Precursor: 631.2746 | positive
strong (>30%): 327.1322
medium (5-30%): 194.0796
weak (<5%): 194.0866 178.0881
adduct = [2M+Na]+
neutral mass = 304.1423
formula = C16H20N2O4
fragments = 327.1322 C16H20N2NaO4+; 194.0796 C8H13NNaO3+
rdbe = 8
groups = amide; methoxy; benzene ring; pyrrolidine
smiles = COCC1CC(OC)CN1C(=O)Cc1noc2ccccc12
name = 2-(1,2-benzoxazol-3-yl)-1-[(2S,4R)-4-methoxy-2-(methoxymethyl)pyrrolidin-1-yl]ethan-1-one
instrument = Bruker timsTOF Pro 2
collision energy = 60 eV
ccs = 247.7
